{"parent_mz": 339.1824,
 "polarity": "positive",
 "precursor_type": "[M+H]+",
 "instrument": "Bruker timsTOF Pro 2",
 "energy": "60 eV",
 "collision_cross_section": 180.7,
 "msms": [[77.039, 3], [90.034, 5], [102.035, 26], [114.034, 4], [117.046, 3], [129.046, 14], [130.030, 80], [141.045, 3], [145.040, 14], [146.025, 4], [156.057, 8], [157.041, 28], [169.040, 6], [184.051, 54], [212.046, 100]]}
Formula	C19H22N4O2
Smiles	CC1CC1CN(C(=O)c1c[nH]n2c1nc(=O)c1ccccc12)C(C)C
